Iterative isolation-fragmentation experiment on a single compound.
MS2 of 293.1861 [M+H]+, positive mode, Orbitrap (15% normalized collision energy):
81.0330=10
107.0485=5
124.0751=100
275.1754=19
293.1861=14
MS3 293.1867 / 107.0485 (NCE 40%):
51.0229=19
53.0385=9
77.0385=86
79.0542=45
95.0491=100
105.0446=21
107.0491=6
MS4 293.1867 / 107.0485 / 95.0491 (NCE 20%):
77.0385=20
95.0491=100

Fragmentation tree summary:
C16H25N2O3+, minus C9H18N2O2 gives C7H7O+, minus C gives C6H7O+
Chemical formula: C16H24N2O3. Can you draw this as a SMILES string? O=C(NCCC1CCCCC1O)NC1CC1c1ccco1.
